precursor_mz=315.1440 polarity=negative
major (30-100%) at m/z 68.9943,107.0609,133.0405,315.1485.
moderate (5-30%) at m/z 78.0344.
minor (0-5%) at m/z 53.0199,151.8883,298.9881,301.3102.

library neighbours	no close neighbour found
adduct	[M-H]-
formula	C14H19F3N4O
smiles	Cc1cc(NC(=O)N2CCCN(CC(F)(F)F)CC2)ccn1
instrument	Bruker timsTOF Pro 2
collision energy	40 eV
ccs	193.7
